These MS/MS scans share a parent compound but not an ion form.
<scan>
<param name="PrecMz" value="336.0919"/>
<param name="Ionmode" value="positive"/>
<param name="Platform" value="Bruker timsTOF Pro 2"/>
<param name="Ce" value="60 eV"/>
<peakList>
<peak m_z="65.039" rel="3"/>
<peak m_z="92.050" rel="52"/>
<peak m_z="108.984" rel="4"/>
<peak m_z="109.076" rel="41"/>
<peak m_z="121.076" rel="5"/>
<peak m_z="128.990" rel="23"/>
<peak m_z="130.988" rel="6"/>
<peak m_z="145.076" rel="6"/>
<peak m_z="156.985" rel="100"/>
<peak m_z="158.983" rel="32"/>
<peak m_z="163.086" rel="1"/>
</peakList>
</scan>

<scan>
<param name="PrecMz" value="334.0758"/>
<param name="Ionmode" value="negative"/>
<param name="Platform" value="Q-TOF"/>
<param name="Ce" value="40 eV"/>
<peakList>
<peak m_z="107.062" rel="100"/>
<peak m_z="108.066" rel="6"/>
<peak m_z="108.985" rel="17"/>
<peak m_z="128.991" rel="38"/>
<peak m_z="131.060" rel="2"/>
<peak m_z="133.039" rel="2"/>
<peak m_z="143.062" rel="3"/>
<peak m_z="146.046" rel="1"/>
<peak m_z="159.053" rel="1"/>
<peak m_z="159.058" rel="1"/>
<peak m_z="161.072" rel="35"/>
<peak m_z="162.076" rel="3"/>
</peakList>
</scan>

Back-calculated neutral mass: 335.0846 from 336.0919 as [M+H]+, 335.0831 from 334.0758 as [M-H]-.
- Which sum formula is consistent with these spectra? C16H15ClFN3O2
- For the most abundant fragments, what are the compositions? from the [M+H]+ precursor, 156.985 C7H3ClFO+; 145.076 C9H9N2+; 128.990 C6H3ClF+; 109.076 C6H9N2+; 92.050 C6H6N+
- SMILES: n1cc(C)ccc1NC(=O)CCNC(=O)c1ccc(Cl)cc1F
